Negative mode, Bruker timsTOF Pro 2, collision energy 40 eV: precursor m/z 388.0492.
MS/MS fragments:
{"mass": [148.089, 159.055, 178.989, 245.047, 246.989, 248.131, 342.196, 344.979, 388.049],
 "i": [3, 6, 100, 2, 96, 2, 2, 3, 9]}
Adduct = [M-H]-
Formula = C16H15ClF3N3OS
Smiles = N(C(=O)c1cc(C(F)(F)F)ccc1Cl)c1ncc(C2CCNCC2)s1
